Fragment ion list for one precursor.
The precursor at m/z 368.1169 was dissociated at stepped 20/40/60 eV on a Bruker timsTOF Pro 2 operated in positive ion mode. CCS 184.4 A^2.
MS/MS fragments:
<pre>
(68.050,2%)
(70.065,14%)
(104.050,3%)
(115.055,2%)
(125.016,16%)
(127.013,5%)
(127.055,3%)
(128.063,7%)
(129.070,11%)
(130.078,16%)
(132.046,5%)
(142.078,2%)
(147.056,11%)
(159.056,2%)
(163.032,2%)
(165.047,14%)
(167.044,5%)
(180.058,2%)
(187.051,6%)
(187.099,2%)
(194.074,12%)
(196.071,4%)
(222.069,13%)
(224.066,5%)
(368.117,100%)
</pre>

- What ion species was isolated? [M+H]+
- Predicted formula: C20H18ClN3O2
- Proposed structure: O=C(Cn1ncc(=O)c2ccccc21)N1CCCC1c1cccc(Cl)c1
